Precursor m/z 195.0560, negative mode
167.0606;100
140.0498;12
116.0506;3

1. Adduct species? [M-H]-
2. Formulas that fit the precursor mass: C12H8N2O (-2.0 ppm), C4H10ClFN6 (-3.4 ppm), C7H8F4N2 (+4.7 ppm)
3. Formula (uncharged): C12H8N2O
4. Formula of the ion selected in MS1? C12H7N2O-
5. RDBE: 10
6. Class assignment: Harmala alkaloids
7. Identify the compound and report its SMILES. c12ccccc1c1ccnc(C=O)c1[nH]2
8. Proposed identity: 9H-pyrido[3,4-b]indole-1-carbaldehyde
9. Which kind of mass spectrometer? Orbitrap ID-X
10. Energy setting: 60% (normalized)
